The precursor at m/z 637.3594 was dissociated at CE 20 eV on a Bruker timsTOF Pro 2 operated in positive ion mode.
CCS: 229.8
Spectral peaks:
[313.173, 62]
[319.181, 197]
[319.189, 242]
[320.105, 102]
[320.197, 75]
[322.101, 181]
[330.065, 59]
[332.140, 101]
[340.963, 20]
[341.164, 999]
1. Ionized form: [2M+H]+
2. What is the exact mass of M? 318.1755
3. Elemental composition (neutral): C15H24F2N2O3
